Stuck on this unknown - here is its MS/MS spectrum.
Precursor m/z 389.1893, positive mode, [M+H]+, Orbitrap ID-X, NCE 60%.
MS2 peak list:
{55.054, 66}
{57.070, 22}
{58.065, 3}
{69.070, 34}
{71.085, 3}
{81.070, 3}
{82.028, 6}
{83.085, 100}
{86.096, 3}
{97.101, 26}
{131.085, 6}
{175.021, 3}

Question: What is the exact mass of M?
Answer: 388.1821
Question: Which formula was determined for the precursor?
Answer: C21H29N2O3S+
Question: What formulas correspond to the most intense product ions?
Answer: 97.101 C7H13+, 83.085 C6H11+, 69.070 C5H9+, 57.070 C4H9+, 55.054 C4H7+
Question: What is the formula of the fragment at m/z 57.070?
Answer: C4H9+
Question: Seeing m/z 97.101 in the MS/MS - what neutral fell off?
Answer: C14H16N2O3S
Question: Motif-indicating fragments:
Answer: 57.070 = butyl cation
Question: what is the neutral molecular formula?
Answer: C21H28N2O3S
Question: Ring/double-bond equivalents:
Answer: 9
Question: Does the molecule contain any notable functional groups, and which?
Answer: amide; sulfonamide; benzene ring
Question: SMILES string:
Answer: CCCCC1CCC(C(=O)NNS(=O)(=O)c2ccc3ccccc3c2)CC1
